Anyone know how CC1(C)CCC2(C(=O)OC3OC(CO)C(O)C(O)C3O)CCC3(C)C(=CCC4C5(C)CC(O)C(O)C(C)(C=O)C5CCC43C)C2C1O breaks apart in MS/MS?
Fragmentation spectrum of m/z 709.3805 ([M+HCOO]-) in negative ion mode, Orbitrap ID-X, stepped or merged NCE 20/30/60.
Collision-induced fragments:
709.3804 47
501.3197 999 C30H45O6-
457.3292 86
421.3105 70 C29H41O2-
207.0502 61 C7H11O7-
73.0291 44 C3H5O2-
59.0133 62 C2H3O2-
